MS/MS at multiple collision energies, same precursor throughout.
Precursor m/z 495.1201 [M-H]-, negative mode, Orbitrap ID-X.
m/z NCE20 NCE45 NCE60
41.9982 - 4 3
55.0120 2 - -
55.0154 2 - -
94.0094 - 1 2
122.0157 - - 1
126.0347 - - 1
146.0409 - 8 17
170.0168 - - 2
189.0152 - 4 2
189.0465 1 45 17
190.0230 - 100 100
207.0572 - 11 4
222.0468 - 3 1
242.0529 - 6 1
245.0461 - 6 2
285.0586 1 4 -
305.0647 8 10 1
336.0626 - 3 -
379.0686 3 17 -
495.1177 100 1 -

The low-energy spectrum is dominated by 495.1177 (C24H15F4N6O2-), the high-energy spectrum by 190.0230 (C6H3F3N3O-).
Key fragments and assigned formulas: 190.0230 C6H3F3N3O-; 189.0465 C10H6FN2O-; 146.0409 C9H5FN-. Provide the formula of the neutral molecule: C24H16F4N6O2. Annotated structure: Cc1c(NC(=O)c2cc(C(N)=O)nc3cc(F)ccc23)c(C(F)(F)F)nn1Cc1ccc(C#N)cc1.
